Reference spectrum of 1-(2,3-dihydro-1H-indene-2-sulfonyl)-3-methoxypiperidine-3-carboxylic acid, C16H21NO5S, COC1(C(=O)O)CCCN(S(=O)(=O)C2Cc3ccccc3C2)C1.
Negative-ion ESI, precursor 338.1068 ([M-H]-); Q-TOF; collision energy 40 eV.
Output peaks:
W, up to 5%: 88.9948 [C2H3NOS-] | M, 5 to 30%: 115.0550 [C9H7-], 160.0422 | S, over 30%: 63.9632 [O2S-], 64.9713 [HO2S-], 158.0829 [C7H12NO3-], 178.0550 [C6H12NO3S-]
CCS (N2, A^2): 176.6
